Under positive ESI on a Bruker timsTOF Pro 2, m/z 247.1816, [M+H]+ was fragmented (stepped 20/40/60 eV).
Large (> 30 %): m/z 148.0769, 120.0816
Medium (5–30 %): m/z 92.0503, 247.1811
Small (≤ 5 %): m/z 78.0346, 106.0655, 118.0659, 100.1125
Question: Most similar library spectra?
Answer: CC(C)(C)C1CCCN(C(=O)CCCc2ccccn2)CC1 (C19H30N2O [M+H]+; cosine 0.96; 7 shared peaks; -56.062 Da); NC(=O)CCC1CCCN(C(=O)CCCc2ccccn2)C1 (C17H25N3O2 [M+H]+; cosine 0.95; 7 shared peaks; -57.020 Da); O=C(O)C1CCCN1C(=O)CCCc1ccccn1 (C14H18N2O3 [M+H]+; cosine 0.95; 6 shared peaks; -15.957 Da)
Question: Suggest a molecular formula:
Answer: C15H22N2O
Question: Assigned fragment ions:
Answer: 148.0769 C9H10NO+, 120.0816 C8H10N+, 92.0503 C6H6N+
Question: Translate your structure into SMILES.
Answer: CN(C(=O)CCCc1ccccn1)C1CCCC1
Question: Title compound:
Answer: N-cyclopentyl-N-methyl-4-(pyridin-2-yl)butanamide
